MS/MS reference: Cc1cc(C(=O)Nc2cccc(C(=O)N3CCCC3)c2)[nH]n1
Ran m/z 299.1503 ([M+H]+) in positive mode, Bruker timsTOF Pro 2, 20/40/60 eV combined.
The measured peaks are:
92.0501 8 C6H6N+
109.0404 100 C5H5N2O+
120.0452 18 C7H6NO+
191.1186 57 C11H15N2O+
228.0772 62 C12H10N3O2+
299.1504 31 C16H19N4O2+
